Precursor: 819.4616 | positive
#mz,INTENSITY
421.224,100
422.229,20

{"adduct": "[2M+Na]+", "formula": "C19H34N4O3S", "instrument": "Bruker timsTOF Pro 2", "collision_energy": "40 eV", "ccs": "285.9"}
